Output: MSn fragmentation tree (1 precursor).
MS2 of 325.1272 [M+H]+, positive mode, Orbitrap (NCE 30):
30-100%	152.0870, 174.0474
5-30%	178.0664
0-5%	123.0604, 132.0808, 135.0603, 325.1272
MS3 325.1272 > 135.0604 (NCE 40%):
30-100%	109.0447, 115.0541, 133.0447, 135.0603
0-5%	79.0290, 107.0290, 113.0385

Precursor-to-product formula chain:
C15H16F3N4O+ -(C6H8F2N4O)-> C9H8F+
1. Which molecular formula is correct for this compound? C15H15F3N4O
2. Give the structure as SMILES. O=C(Nc1ccn(CC(F)F)n1)N1CCc2cc(F)ccc2C1
